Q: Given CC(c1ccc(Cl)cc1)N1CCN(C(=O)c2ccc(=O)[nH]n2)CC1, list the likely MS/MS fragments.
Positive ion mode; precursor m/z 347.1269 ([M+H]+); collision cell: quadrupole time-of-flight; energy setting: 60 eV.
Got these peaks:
<x>77.039 95.025 102.047 103.055 122.036 123.019 139.032 166.062</x>
<I>23 4 4 100 5 7 47 3</I>
Ion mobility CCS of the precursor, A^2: 189.4
